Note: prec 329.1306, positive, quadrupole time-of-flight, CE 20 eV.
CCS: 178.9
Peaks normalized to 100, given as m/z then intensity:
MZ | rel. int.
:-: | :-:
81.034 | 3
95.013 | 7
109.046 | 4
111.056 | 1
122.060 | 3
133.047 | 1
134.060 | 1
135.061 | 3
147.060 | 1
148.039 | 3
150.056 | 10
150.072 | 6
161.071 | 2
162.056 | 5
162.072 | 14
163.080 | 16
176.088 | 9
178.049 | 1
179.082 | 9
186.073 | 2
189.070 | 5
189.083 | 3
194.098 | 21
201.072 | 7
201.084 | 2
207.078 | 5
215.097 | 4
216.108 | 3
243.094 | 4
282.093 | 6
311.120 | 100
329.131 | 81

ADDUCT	[M+H]+
FORMULA	C18H17FN2O3
SMILES	OC1CC(c2ccc(F)cc2)N(Cc2cc(-c3ccco3)on2)C1
NAME	5-(4-fluorophenyl)-1-{[5-(furan-2-yl)-1,2-oxazol-3-yl]methyl}pyrrolidin-3-ol
